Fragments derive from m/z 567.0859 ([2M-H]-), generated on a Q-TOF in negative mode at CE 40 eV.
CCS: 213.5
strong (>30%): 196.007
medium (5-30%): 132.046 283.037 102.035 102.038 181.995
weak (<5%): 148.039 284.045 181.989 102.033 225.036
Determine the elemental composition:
C11H12N2O5S
Fragment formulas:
196.007 C8H6NO3S-; 132.046 C8H6NO-; 102.035 C7H4N-
Notes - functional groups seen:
carboxylic acid, methoxy, nitrile, sulfonamide, benzene ring
What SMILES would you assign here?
COc1cc(C#N)ccc1S(=O)(=O)N(C)CC(=O)O
